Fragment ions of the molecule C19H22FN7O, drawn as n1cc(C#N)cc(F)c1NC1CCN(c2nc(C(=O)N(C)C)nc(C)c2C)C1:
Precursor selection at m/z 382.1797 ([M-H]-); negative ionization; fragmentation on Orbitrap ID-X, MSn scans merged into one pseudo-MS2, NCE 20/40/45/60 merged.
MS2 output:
major, over 30%: m/z 89.014 [C5HN2-], 135.036 [C7H4FN2-], 136.032 [C6H3FN3-], 156.057 [C9H6N3-], 193.109 [C9H13N4O-], 382.180 [C19H21FN7O-]
moderate, 5 to 30%: m/z 65.014, 88.007 [C5N2-], 88.019 [C6H2N-], 116.025 [C6H2N3-], 155.049, 176.063 [C9H7FN3-]
minor, up to 5%: m/z 62.004, 129.046 [C8H5N2-], 149.052 [C8H6FN2-], 165.114 [C8H13N4-]
